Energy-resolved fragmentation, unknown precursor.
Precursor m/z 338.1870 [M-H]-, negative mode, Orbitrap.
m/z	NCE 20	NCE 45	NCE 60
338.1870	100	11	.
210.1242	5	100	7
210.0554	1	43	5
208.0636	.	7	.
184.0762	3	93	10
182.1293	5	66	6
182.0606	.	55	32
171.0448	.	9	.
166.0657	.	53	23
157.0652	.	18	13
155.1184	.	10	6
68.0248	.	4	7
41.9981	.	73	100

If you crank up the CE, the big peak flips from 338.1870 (C20H24N3O2-) to 41.9981 (CNO-).
{"formula": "C20H25N3O2", "smiles": "CN1CCC(CNC(=O)CNC(=O)c2ccc3ccccc3c2)CC1"}
